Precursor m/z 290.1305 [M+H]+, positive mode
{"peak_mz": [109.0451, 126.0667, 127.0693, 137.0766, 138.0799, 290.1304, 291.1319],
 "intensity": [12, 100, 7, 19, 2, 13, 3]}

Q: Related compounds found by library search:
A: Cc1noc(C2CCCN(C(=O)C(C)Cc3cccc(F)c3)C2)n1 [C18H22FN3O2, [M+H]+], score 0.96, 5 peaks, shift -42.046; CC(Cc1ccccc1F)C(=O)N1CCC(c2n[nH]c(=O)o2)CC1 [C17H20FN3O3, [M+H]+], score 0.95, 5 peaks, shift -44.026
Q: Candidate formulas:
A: C15H16FN3O2 (+2.0 ppm), C14H21ClFNO2 (-4.4 ppm), C15H19N3OS (-5.7 ppm), C9H18F3N3O4 (-5.9 ppm), C8H13F2N9O (+7.3 ppm); 25 CHNOPSFCl formulas within 10 ppm
Q: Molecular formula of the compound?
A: C15H16FN3O2
Q: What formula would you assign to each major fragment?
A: 137.0766 C9H10F+; 126.0667 C5H8N3O+; 109.0451 C7H6F+
Q: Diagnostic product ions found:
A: 109.0451 = fluorobenzyl
Q: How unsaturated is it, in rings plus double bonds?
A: 9
Q: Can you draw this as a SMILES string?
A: Cc1cc(NC(=O)C(C)Cc2cccc(F)c2)nc(=O)[nH]1
Q: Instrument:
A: Bruker timsTOF Pro 2
Q: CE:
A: 20 eV
Q: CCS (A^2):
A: 163.3
